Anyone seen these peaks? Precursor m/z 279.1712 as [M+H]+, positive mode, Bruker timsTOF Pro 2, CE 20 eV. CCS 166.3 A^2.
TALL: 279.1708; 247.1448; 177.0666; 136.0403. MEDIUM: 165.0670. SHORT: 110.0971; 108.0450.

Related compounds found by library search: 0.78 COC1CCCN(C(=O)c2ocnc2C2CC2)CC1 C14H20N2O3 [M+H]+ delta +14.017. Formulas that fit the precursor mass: C13H27O4P (-2.8 ppm), C15H22N2O3 (+3.2 ppm), C9H23N6O2P (+6.9 ppm); 14 CHNOPSFCl formulas within 10 ppm. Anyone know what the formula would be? C15H22N2O3. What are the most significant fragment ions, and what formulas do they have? 247.1448 C14H19N2O2+, 177.0666 C9H9N2O2+, 165.0670 C8H9N2O2+, 136.0403 C7H6NO2+, 108.0450 C6H6NO+. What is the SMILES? COCC1CCCCN(C(=O)c2cc(C)nc(O)c2)C1.
